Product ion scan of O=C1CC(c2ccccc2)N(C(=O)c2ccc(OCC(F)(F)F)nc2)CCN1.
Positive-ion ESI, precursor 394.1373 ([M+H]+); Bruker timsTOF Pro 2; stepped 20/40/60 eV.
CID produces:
m/z	abundance	label
103.0551	40
131.0500	100
173.1080	8
176.0327	8	C7H5F3NO+
204.0277	69	C8H5F3NO2+
246.0860	8	C10H11F3N3O+
247.0708	13	C10H10F3N2O2+
394.1384	17	C19H19F3N3O3+
